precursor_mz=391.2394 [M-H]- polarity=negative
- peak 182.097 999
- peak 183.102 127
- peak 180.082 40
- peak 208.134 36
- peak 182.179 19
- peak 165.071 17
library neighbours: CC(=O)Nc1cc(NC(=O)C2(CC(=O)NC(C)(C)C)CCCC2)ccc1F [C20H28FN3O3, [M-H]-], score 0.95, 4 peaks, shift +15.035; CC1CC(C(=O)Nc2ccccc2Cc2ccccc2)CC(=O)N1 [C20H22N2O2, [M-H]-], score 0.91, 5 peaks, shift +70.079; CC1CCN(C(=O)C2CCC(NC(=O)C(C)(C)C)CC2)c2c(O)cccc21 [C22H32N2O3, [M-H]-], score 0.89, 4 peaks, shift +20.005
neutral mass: 392.2464
formula: C25H32N2O2
precursor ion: C25H31N2O2-
fragments: 208.134 C12H18NO2-, 182.097 C13H12N-, 180.082 C13H10N-
groups: amide; benzene ring
smiles: CC(C)(C)NC(=O)CC1(C(=O)Nc2ccccc2Cc2ccccc2)CCCC1
instrument: Bruker timsTOF Pro 2
collision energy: 40 eV
ccs: 199.1
